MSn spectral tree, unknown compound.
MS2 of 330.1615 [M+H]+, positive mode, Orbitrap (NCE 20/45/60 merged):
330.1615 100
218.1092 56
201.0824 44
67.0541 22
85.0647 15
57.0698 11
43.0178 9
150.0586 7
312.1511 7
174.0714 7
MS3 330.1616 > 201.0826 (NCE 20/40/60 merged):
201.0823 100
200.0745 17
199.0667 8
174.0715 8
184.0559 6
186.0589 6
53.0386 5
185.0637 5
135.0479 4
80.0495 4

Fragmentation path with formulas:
C18H21FN3O2+ -(C6H11NO2)-> C12H10FN2+
FORMULA: C18H20FN3O2
SMILES: O=C(Nc1nn(-c2ccc(F)cc2)c2c1CCC2)C1CCOCC1
